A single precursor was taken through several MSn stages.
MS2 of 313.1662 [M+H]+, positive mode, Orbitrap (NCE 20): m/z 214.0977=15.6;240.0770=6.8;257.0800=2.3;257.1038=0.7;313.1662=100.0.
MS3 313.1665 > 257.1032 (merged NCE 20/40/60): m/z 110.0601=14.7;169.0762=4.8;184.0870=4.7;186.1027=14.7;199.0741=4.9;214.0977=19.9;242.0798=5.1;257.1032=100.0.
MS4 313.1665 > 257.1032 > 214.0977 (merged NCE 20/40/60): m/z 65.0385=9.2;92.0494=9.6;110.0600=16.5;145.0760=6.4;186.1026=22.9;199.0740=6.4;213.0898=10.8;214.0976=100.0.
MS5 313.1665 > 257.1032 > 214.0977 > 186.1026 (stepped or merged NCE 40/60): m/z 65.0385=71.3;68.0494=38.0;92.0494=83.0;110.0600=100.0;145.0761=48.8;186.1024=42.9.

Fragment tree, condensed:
C17H21N4O2+ -(C4H8)-> C13H13N4O2+ -(CHNO)-> C12H12N3O+ -(CO)-> C11H12N3+
Formula: C17H20N4O2
Smiles: CCC(C)NC(=O)c1cc2c(=O)n3cccc(C)c3nc2n1C
